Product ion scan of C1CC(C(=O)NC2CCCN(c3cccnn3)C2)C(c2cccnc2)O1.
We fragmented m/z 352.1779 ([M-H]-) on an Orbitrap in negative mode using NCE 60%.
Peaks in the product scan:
Product m/z	Relative
41.0028	9
41.9979	60
67.0183	17
84.0447	30
94.0402	53
116.0495	16
118.0653	42
120.0445	100
145.0395	19
177.1139	10
